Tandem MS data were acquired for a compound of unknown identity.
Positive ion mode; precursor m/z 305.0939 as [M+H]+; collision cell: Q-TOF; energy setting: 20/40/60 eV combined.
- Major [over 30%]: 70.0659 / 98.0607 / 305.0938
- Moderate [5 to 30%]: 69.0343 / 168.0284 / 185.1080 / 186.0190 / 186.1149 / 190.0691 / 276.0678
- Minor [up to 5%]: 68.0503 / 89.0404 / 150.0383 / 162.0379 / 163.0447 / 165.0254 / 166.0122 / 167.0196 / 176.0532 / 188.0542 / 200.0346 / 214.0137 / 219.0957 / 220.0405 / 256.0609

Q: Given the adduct [M+H]+, what is the neutral mass? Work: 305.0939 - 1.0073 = 304.0866 Da.
10 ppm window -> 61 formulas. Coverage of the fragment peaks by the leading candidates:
C8H13FN8O2S 0.0 ppm, 98%
C13H15F3N2OS +3.0 ppm, 100%
C10H14ClFN6O2 +5.1 ppm, 97%
C9H14FN6O3P +5.7 ppm, 98%
Formula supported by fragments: C13H15F3N2OS, +3.0 ppm, RDBE 6.
Key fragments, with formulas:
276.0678 C12H13F3NOS+, loss of CH3N
220.0405 C9H9F3NS+, loss of C4H7NO
186.1149 C12H14N2+, loss of CH2F3OS
176.0532 C10H10NS+, loss of C3H6F3NO
98.0607 C5H8NO+, loss of C8H8F3NS
70.0659 C4H8N+, loss of C9H8F3NOS; pyrrolinium (proline/pyrrolidine immonium)
69.0343 C4H5O+, loss of C9H11F3N2S
68.0503 C4H6N+, loss of C9H10F3NOS
Explained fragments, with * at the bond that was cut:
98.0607 *C(=O)C1CCNC1
70.0659 *C1CCNC1
68.0503 *C1CCNC1
Confirmed: Cc1ccc(NC(=O)C2CCNC2)c(SC(F)(F)F)c1 (C13H15F3N2OS).
Stereochemical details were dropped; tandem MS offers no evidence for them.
